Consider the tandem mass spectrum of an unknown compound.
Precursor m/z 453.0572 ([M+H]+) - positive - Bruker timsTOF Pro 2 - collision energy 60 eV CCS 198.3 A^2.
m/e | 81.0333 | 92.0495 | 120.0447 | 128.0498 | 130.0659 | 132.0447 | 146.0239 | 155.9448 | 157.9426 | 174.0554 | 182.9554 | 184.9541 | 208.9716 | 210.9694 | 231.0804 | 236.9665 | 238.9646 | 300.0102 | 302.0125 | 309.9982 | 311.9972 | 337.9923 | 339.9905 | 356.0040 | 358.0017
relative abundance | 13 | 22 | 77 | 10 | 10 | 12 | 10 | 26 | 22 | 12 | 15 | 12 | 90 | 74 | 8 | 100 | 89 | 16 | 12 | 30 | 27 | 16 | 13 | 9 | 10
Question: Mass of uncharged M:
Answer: 452.0484
Question: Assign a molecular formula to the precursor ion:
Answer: C21H18BrN4O3+
Question: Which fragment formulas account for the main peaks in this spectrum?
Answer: 309.9982 C15H9BrN3+, 236.9665 C9H6BrN2O+, 208.9716 C8H6BrN2+, 120.0447 C7H6NO+, 92.0495 C6H6N+
Question: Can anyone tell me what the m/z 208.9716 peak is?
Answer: C8H6BrN2+
Question: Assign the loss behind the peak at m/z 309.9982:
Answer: C6H9NO3
Question: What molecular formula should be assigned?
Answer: C21H17BrN4O3
Question: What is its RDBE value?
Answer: 15
Question: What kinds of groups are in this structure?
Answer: amide; aniline nitrogen; benzene ring; pyridine; furan; pyrimidine; aryl bromide
Question: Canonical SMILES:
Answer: O=C(NCc1ccco1)c1ccccc1NCc1cc(=O)n2cc(Br)ccc2n1
